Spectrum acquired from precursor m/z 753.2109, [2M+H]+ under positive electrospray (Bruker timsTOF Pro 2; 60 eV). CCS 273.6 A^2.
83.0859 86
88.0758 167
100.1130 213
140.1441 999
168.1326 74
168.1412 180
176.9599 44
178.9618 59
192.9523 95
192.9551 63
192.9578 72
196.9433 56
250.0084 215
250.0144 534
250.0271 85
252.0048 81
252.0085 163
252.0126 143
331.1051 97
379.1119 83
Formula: C16H22ClFN2O3S
Smiles: CC(C)(NS(=O)(=O)c1ccc(F)c(Cl)c1)C(=O)NCC1CCCC1
